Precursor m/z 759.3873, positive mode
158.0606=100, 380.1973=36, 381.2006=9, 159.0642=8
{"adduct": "[2M+H]+", "formula": "C22H25N3O3", "fragments": "380.1973 C22H26N3O3+; 158.0606 C10H8NO+", "smiles": "Cc1cc(C(=O)NC2CCN(C(=O)c3cn(C)c4ccccc34)CC2)c(C)o1", "instrument": "Bruker timsTOF Pro 2", "collision_energy": "40 eV", "ccs": "284.8"}
